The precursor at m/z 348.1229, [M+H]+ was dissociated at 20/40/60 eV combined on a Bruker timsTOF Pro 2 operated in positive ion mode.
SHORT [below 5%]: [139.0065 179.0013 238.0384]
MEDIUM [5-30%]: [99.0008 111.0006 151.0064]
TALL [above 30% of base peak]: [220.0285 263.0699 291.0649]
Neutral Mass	347.1149
Formula	C16H18ClN5O2
Name	2-{1-[1-(2-chlorophenyl)-5-methyl-1H-1,2,4-triazol-3-yl]-N-methylformamido}-N-cyclopropylacetamide
Smiles	Cc1nc(C(=O)N(C)CC(=O)NC2CC2)nn1-c1ccccc1Cl
